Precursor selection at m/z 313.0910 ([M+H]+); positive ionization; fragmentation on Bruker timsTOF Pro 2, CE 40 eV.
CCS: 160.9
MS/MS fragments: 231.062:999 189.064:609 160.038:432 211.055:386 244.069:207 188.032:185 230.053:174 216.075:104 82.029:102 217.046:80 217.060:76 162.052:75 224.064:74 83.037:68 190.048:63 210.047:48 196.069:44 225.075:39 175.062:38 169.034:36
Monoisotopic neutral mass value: 312.0834. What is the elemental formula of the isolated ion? C13H12F3N4O2+. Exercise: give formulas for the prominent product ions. 244.069 C10H9F3N3O+; 230.053 C9H7F3N3O+; 224.064 C10H8F2N3O+; 216.075 C9H9F3N3+; 82.029 C4H4NO+. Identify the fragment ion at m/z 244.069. C10H9F3N3O+. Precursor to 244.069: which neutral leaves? C3H3NO. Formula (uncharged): C13H11F3N4O2. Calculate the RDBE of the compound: 9. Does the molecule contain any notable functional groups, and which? pyridine; pyrazole; trifluoromethyl. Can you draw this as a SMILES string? Cc1cc(C(F)(F)F)c2c(=O)n(Cc3ccon3)n(C)c2n1.
